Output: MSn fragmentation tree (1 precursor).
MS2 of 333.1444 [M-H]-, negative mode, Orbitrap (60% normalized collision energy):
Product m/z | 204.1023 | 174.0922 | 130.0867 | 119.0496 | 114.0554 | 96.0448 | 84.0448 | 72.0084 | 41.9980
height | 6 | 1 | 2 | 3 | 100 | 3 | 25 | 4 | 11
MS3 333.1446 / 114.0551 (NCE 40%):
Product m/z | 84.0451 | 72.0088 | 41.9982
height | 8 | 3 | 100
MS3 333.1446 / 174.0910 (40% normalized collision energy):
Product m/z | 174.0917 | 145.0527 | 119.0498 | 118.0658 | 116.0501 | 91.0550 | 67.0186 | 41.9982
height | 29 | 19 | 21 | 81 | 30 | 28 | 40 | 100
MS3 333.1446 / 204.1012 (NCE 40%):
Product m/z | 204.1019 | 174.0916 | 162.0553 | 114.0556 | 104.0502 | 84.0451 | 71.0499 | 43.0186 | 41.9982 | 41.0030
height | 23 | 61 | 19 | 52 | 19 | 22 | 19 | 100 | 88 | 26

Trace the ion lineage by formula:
C17H21N2O5-, minus C12H13NO3 gives C5H8NO2-
MolecularFormula: C17H22N2O5. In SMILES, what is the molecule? CCC(NC(=O)c1ccc(CNC(=O)C2CCCO2)cc1)C(=O)O.
